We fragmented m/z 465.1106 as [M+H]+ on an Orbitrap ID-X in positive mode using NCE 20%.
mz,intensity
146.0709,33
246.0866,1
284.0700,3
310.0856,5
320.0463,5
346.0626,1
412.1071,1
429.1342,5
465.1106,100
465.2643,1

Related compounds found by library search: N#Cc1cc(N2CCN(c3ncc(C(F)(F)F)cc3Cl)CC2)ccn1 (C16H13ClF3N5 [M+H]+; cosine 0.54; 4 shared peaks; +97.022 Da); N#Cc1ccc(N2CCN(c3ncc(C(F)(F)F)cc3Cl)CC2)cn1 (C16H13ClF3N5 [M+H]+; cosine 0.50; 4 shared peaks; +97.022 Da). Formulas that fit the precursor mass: C22H18Cl2N8 (+0.4 ppm), C15H28O12S2 (+2.4 ppm), C22H19F3N2O4S (+3.4 ppm), C15H29ClN2O8S2 (-4.4 ppm); 198 CHNOPSFCl formulas within 5 ppm. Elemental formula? C22H18Cl2N8. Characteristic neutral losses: ClH (hydrogen chloride) to 429.1342. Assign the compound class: Organoheterocyclic compounds > Diazines > Pyrimidines and pyrimidine derivatives. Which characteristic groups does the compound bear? nitrile, benzene ring, pyridine, imidazole, pyrimidine, aryl chloride. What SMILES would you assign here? Cc1cnc(-c2cnc(NCCNc3ccc(C#N)cn3)nc2-c2ccc(Cl)cc2Cl)[nH]1.
